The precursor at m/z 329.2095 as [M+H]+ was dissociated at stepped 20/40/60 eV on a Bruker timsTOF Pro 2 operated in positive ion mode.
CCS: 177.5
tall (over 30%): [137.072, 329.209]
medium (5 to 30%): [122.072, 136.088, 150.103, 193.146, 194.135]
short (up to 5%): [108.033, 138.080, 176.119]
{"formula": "C17H24N6O", "groups": "amide; aniline nitrogen; pyrazole", "name": "1-(6-methylpyridazin-3-yl)-4-(3-propyl-1H-pyrazole-5-carbonyl)-1,4-diazepane", "smiles": "CCCc1cc(C(=O)N2CCCN(c3ccc(C)nn3)CC2)[nH]n1"}
